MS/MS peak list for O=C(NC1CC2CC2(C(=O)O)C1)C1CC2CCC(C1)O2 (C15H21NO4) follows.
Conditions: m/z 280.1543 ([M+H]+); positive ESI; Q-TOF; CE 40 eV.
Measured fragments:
67.054 : 23 "C5H7+"
77.039 : 27 "C6H5+"
79.054 : 22 "C6H7+"
81.070 : 6 "C6H9+"
82.028 : 4 "C4H4NO+"
83.085 : 12 "C6H11+"
91.054 : 27 "C7H7+"
93.070 : 100 "C7H9+"
95.049 : 10 "C6H7O+"
95.086 : 76 "C7H11+"
107.049 : 7 "C7H7O+"
111.081 : 43 "C7H11O+"
121.064 : 5 "C8H9O+"
124.076 : 6 "C7H10NO+"
139.076 : 19 "C8H11O2+"
262.143 : 14 "C15H20NO3+"
